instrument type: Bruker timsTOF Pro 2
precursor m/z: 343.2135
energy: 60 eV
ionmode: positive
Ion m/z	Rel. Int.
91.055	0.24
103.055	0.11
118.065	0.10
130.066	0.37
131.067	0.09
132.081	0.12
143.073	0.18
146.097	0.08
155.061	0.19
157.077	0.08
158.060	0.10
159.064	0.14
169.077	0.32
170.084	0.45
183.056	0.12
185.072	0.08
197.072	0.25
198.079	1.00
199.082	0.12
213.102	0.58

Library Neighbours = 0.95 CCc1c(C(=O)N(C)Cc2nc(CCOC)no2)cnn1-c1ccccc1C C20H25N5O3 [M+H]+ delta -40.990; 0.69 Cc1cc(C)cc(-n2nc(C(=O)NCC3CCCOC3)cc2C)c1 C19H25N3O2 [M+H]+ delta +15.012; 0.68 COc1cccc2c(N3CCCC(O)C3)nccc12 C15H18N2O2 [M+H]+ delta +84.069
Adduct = [M+H]+
Formula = C19H26N4O2
Fragments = 213.102 C13H13N2O+, 198.079 C12H10N2O+, 197.072 C12H9N2O+, 183.056 C11H7N2O+, 170.084 C11H10N2+, 169.077 C11H9N2+, 155.061 C10H7N2+, 91.055 C7H7+
Smiles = CCc1c(C(=O)N2CC(O)C(N(C)C)C2)cnn1-c1ccccc1C
